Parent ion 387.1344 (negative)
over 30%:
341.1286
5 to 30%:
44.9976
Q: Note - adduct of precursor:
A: [M+HCOO]-
Q: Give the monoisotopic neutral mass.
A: 342.1362
Q: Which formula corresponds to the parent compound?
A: C14H22N4O4S
Q: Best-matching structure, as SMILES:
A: N1(c2cn(C)c(=O)n(C)c2=O)CCC(NS(=O)(=O)C2CC2)CC1
Q: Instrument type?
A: Orbitrap ID-X
Q: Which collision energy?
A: NCE 20%
